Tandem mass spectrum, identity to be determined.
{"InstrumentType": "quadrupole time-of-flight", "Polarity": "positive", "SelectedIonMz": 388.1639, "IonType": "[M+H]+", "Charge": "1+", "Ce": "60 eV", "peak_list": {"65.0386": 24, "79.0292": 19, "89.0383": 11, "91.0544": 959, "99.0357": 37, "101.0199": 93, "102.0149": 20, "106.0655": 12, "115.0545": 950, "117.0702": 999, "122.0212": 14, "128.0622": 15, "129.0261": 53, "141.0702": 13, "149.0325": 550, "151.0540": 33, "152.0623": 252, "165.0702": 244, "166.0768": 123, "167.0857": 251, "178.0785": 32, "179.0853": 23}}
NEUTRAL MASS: 387.1558
PRECURSOR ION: C21H21F3N3O+
FRAGMENTS: 117.0702 C9H9+, 115.0545 C9H7+, 91.0544 C7H7+
DIAGNOSTIC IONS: 91.0544 = benzyl/tropylium
FORMULA: C21H20F3N3O
RDBE: 12
GROUPS: amide, benzene ring, pyrazole, trifluoromethyl
SMILES: O=C(Cn1ccc(C(F)(F)F)n1)NCCC(c1ccccc1)c1ccccc1
